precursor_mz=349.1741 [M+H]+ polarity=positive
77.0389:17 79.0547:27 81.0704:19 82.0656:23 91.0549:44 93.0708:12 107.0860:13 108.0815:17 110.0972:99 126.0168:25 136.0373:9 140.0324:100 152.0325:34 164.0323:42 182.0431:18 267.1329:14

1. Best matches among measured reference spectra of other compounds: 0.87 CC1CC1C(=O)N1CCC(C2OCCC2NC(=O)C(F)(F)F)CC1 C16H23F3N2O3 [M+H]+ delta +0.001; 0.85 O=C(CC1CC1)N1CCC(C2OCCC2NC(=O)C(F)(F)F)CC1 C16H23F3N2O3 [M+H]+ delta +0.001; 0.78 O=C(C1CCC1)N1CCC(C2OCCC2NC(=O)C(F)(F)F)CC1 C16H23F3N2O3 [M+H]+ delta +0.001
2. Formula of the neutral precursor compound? C16H23F3N2O3
3. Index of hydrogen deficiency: 5
4. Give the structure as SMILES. C=CCCC(=O)N1CCC(C2OCCC2NC(=O)C(F)(F)F)CC1
5. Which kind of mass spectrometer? Bruker timsTOF Pro 2
6. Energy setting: 60 eV
7. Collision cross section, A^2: 173.7
